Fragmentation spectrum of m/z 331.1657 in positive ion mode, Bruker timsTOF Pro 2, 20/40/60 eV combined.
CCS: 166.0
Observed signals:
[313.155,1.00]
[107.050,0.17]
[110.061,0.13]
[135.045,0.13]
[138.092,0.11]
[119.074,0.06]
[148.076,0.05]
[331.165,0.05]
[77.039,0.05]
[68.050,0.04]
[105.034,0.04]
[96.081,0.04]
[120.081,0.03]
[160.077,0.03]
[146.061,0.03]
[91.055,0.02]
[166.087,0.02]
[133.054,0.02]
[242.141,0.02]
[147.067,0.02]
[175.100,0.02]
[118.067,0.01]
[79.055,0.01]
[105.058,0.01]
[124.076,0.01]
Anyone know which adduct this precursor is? [M+H]+. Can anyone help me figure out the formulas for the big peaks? 313.155 C18H21N2O3+; 110.061 C6H8NO+; 107.050 C7H7O+. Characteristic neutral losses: H2O (water) to 313.155. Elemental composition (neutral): C18H22N2O4. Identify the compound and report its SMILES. Cc1noc(C)c1CC(C)C(=O)N(C)Cc1ccc(C(=O)O)cc1.
